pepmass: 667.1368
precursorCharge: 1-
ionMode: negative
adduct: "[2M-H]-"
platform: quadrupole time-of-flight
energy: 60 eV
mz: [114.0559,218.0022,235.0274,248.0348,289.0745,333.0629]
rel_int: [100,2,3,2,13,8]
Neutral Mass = 334.0720
Formula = C16H15ClN2O4
Fragments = 289.0745 C15H14ClN2O2-, 114.0559 C5H8NO2-
Smiles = O=C(O)C1CCN(C(=O)Cc2coc(-c3ccc(Cl)cc3)n2)C1
